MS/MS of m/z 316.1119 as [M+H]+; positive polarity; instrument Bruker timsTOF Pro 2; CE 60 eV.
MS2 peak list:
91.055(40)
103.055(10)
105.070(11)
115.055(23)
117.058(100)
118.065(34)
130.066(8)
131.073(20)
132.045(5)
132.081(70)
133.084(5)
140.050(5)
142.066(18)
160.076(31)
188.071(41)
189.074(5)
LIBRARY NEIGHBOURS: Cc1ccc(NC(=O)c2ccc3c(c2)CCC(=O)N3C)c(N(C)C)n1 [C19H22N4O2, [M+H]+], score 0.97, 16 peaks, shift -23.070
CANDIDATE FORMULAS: C16H17N3O2S (+1.5 ppm), C14H19FNO4P (+3.3 ppm), C10H22ClN3O4S (+8.5 ppm); 47 CHNOPSFCl formulas within 10 ppm
FORMULA: C16H17N3O2S
PRECURSOR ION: C16H18N3O2S+
FRAGMENTS: 188.071 C11H10NO2+, 132.081 C9H10N+, 117.058 C8H7N+
SMILES: CN(Cc1nccs1)C(=O)c1ccc2c(c1)CCC(=O)N2C
